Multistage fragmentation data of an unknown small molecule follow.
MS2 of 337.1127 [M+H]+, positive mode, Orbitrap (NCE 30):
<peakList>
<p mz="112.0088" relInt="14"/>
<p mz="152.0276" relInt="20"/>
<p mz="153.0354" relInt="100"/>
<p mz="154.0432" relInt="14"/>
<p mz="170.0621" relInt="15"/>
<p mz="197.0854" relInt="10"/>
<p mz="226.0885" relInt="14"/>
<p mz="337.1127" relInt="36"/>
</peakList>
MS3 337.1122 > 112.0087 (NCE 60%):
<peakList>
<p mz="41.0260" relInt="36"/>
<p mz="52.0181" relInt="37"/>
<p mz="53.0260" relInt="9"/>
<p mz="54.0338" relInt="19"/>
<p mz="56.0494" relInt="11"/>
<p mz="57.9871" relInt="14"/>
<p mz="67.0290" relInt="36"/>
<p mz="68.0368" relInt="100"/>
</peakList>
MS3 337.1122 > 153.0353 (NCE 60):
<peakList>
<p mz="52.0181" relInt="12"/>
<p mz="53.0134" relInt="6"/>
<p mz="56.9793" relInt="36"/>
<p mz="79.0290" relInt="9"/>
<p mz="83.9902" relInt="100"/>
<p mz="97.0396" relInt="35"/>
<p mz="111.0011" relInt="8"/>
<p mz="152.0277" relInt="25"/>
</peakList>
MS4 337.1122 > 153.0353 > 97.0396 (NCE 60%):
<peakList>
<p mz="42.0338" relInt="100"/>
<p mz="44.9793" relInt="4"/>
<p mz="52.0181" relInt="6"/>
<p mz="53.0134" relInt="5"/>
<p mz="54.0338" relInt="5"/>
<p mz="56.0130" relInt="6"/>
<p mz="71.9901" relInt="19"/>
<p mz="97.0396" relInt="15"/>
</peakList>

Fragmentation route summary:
C15H18FN4O2S+ -(C11H14FN2O2)-> C4H4N2S+
C15H18FN4O2S+ -(C7H12N4S)-> C8H6FO2+
Q: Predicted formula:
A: C15H17FN4O2S
Q: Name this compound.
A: 2-(2-Fluorophenoxy)-N-[1-(5-methyl-1,3,4-thiadiazol-2-yl)azetidin-3-yl]propanamide
Q: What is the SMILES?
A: Cc1nnc(N2CC(NC(=O)C(C)Oc3ccccc3F)C2)s1
